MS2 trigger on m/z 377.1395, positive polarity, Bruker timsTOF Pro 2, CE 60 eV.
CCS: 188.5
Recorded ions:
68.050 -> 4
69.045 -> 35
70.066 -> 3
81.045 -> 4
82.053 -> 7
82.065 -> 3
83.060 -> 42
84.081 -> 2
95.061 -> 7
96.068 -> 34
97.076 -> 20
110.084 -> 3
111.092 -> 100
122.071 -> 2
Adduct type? [M+H]+. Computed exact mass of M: 376.1318. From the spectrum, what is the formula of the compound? C16H20N6O3S. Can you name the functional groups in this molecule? tertiary amine, sulfonamide, pyridine, piperazine, imidazole. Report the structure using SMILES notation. CCN1CCN(S(=O)(=O)c2cnc3onc(C)c3c2)CC1c1ncc[nH]1. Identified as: 1-ethyl-2-(1H-imidazol-2-yl)-4-({3-methyl-[1,2]oxazolo[5,4-b]pyridin-5-yl}sulfonyl)piperazine.
